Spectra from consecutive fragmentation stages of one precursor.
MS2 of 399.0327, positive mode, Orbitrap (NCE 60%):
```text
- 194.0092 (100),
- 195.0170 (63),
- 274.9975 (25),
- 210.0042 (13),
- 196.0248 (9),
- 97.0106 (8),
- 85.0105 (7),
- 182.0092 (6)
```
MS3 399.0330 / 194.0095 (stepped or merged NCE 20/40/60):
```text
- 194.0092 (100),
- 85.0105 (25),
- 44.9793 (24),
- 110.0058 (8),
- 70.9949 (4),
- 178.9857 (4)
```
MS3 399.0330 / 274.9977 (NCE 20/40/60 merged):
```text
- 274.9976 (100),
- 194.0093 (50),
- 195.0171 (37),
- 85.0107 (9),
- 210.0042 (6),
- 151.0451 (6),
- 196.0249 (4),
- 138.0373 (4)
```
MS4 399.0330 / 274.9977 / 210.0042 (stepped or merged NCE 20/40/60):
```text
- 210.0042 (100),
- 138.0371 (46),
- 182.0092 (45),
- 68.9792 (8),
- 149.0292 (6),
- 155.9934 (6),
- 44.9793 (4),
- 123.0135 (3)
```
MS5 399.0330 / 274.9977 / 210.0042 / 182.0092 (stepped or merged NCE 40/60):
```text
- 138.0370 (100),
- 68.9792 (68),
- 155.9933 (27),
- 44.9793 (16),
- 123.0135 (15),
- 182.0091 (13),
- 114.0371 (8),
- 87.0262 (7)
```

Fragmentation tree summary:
C16H19N2O2S4+, minus C7H11NO2S2 gives C9H8NS2+
C16H19N2O2S4+, minus C7H8S gives C9H11N2O2S3+
Question: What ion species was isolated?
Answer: [M+H]+
Question: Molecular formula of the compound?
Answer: C16H18N2O2S4
Question: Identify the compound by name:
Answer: 5-(4-ETHYL-1,3-THIAZOL-2-YL)-N-[1-(THIOPHEN-2-YL)PROPYL]THIOPHENE-2-SULFONAMIDE
Question: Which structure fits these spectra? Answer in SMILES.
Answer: CCc1csc(-c2ccc(S(=O)(=O)NC(CC)c3cccs3)s2)n1
